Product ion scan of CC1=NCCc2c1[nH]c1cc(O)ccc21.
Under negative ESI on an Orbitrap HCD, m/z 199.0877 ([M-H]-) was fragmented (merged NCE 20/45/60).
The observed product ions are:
strong (>30%): 199.0876
medium (5-30%): 184.0636 172.0762 158.0605 157.0531 132.0451 131.0374
weak (<5%): 183.0561
